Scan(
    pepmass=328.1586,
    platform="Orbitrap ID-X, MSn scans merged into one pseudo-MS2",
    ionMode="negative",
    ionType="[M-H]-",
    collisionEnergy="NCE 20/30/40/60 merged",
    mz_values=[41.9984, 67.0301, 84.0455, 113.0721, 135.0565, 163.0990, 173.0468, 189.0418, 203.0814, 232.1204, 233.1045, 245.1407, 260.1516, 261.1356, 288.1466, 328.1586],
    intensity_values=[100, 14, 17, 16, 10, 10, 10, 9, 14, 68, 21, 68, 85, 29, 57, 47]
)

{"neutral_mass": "329.1663", "precursor_ion": "C14H20F2N5O2-", "fragments": "288.1466 C14H18N5O2-, 260.1516 C13H18N5O-, 245.1407 C13H17N4O-, 232.1204 C11H14N5O-, 41.9984 CNO-", "diagnostic_ions": "41.9984 = cyanate", "formula": "C14H21F2N5O2", "rdbe": "6", "groups": "lactam, urea, piperazine, pyrazole", "smiles": "CC(C)Cn1ncc(NC(=O)N2CCNC(=O)C2C)c1C(F)F"}
